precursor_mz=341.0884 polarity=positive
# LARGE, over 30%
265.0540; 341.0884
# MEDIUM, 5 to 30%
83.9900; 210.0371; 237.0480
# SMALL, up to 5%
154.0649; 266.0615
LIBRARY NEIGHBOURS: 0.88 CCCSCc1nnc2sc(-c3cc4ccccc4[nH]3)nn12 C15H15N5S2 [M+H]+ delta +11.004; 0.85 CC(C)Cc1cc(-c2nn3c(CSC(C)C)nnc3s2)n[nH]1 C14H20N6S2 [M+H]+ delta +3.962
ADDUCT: [M+H]+
CANDIDATE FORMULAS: C10H17ClF4N2O4 (-0.5 ppm), C12H8F4N8 (+0.9 ppm), C17H16N4S2 (-1.5 ppm); 48 CHNOPSFCl formulas within 5 ppm
FORMULA: C17H16N4S2
FRAGMENTS: 265.0540 C14H9N4S+
GROUPS: thioether; benzene ring
SMILES: CCCSCc1nnc2sc(-c3cccc4ccccc34)nn12
INSTRUMENT: Orbitrap ID-X
COLLISION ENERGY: NCE 20%
